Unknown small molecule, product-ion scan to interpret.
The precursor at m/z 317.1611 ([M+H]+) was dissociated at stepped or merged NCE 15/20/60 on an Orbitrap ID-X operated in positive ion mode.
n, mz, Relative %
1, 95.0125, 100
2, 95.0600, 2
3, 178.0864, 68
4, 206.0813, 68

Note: [M+H]+ assumed; M = 317.1611 - 1.0073 = 316.1538 Da.
5 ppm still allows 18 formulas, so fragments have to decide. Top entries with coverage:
C16H20N4O3 +0.9 ppm, 100%
C10H26Cl2N6O -2.2 ppm, 71%
C11H21ClN8O +3.6 ppm, 100%
Parsimony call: C16H20N4O3 (+0.9 ppm, RDBE 9) beats C11H21ClN8O, which covers the fragments equally but needs more heteroatom kinds.
Proposed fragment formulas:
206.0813 C11H12NO3+, loss of C5H9N3
178.0864 C10H12NO2+, loss of C6H9N3O
95.0125 C5H3O2+, loss of C11H18N4O
Record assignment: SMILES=Cn1nccc1CNC(=O)C1CCCCN1C(=O)c1ccco1; formula=C16H20N4O3
